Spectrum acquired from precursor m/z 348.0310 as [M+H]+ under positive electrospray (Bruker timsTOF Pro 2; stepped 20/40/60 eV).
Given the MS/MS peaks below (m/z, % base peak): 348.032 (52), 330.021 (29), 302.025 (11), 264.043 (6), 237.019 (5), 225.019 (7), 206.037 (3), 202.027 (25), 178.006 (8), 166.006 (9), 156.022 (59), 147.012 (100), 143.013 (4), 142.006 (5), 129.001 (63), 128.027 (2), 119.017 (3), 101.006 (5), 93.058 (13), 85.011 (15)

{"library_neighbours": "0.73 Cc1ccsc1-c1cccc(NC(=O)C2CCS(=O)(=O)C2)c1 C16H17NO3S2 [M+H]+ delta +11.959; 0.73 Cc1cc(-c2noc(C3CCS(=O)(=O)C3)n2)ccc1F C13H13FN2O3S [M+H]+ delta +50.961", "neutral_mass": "347.0230", "formula": "C13H14ClNO6S", "precursor_ion": "C13H15ClNO6S+", "rdbe": "7", "name": "2-[2-chloro-4-(1,1-dioxo-1lambda6-thiolane-3-amido)phenoxy]acetic acid", "smiles": "O=C(O)COc1ccc(NC(=O)C2CCS(=O)(=O)C2)cc1Cl"}
